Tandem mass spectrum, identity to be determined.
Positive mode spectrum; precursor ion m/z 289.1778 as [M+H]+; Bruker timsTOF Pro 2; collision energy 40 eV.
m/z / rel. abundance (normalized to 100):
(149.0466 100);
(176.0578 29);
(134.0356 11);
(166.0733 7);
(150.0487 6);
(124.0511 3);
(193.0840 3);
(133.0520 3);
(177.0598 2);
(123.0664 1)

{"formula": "C14H20N6O", "rdbe": "8", "smiles": "CC(C)C1(CNC(=O)c2cnn(C)c2-n2cnnc2)CC1"}
